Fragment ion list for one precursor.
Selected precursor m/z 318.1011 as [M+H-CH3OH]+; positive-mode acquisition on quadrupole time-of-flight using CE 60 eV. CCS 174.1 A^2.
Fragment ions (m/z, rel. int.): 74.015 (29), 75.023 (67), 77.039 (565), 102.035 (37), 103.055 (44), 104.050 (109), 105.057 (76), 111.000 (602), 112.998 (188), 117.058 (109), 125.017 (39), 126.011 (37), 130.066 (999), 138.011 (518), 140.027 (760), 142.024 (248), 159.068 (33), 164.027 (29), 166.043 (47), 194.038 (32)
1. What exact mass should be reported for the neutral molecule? 349.1193
2. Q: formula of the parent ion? C16H17ClN3O2+
3. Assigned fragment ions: 140.027 C7H7ClN+; 138.011 C7H5ClN+; 130.066 C9H8N+; 111.000 C6H4Cl+; 77.039 C6H5+
4. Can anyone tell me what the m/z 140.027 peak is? C7H7ClN+
5. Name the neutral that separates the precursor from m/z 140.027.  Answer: C9H10N2O2
6. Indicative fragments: 125.017 = chlorobenzyl, 77.039 = phenyl
7. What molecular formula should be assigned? C17H20ClN3O3
8. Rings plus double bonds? 9
9. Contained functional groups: lactam; methoxy; benzene ring; aryl chloride
10. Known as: 1-(2-chlorophenyl)-4-[3-(2-methoxybutan-2-yl)-1,2,4-oxadiazol-5-yl]pyrrolidin-2-one
11. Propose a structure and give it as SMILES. CCC(C)(OC)c1noc(C2CC(=O)N(c3ccccc3Cl)C2)n1
